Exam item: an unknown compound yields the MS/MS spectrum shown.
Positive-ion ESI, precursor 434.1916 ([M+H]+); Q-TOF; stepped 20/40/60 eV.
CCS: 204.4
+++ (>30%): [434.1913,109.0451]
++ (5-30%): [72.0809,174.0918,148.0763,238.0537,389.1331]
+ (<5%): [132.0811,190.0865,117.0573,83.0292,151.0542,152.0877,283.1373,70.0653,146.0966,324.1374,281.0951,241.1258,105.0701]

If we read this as [M+H]+, the neutral should be 434.1916 - 1.0073 = 433.1843 Da.
Mass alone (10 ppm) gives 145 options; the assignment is C22H28FN3O3S, error +1.8 ppm, RDBE 10.
Reading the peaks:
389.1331 C20H22FN2O3S+, loss of dimethylamine or ethylamine (C2H7N)
238.0537 C11H12NO3S+, loss of C11H17FN2
174.0918 C11H12NO+, loss of C11H17FN2O2S
132.0811 C9H10N+, loss of C13H19FN2O3S
109.0451 C7H6F+, loss of C15H23N3O3S; fluorobenzyl
72.0809 C4H10N+, loss of C18H19FN2O3S
Best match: 1-acetyl-N-[2-(dimethylamino)ethyl]-N-[(2-fluorophenyl)methyl]-2-methyl-2,3-dihydro-1H-indole-5-sulfonamide (C22H28FN3O3S), SMILES CC(=O)N1c2ccc(S(=O)(=O)N(CCN(C)C)Cc3ccccc3F)cc2CC1C
